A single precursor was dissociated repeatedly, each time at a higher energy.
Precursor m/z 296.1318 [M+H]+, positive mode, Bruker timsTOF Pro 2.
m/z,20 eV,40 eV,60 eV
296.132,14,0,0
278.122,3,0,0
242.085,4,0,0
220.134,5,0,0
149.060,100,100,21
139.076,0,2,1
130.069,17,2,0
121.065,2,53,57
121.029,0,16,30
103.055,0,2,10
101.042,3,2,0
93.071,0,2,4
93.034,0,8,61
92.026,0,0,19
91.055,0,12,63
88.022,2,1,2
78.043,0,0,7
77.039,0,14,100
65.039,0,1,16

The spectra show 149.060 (C9H9O2+) as the strongest signal at low energy, with 77.039 (C6H5+) taking its place at high energy.
FRAGMENTS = 149.060 C9H9O2+, 130.069 C6H12NS+, 121.065 C8H9O+, 121.029 C7H5O2+, 103.055 C8H7+, 93.034 C6H5O+, 92.026 C6H4O+, 91.055 C7H7+
FORMULA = C15H21NO3S
SMILES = C(=O)(c1cccc(OCC)c1)N1CCC(C)S(=O)CC1
